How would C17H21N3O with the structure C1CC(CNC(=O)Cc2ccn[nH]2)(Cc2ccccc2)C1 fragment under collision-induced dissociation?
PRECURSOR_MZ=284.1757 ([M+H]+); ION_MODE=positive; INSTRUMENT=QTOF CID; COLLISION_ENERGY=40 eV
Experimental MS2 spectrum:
S (>30%): m/z 81.045, 91.054, 109.040
M (5-30%): m/z 117.070
W (<5%): m/z 79.054, 115.054
